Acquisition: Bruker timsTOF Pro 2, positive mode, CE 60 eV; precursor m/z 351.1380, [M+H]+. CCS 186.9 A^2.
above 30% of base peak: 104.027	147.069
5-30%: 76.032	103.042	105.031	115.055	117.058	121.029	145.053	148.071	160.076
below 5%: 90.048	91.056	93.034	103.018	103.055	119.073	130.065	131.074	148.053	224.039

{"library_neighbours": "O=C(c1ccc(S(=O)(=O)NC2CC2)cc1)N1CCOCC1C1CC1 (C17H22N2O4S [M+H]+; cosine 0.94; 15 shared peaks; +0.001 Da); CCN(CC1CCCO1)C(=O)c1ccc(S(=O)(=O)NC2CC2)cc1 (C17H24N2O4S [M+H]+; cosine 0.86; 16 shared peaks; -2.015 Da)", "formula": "C17H22N2O4S", "fragments": "147.069 C9H9NO+, 121.029 C7H5O2+, 117.058 C8H7N+, 104.027 C7H4O+, 76.032 C6H4+", "smiles": "O=C(c1ccc(S(=O)(=O)NC2CC2)cc1)N1CCOCC12CCC2", "name": "N-cyclopropyl-4-{8-oxa-5-azaspiro[3.5]nonane-5-carbonyl}benzene-1-sulfonamide"}
